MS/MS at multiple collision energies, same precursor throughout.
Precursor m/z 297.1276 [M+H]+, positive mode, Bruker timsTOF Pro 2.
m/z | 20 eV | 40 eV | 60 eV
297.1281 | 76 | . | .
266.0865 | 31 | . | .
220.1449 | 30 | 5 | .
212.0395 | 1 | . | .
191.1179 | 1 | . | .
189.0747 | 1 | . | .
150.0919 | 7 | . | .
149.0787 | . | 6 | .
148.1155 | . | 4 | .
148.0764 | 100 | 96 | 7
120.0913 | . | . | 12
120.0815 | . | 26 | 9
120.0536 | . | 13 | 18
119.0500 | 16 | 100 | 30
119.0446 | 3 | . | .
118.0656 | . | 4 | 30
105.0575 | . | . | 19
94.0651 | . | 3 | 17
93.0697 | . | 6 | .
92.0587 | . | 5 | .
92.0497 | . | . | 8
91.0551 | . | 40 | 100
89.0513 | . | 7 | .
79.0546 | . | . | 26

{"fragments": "266.0865 C13H16NO3S+; 148.0764 C9H10NO+; 120.0815 C8H10N+; 119.0500 C8H7O+; 105.0575 C7H7N+; 94.0651 C6H8N+; 79.0546 C6H7+", "formula": "C14H20N2O3S", "name": "3-[(1,1-dioxo-1lambda6,4-thiazepan-4-yl)methyl]-N-methylbenzamide", "smiles": "CNC(=O)c1cccc(CN2CCCS(=O)(=O)CC2)c1"}
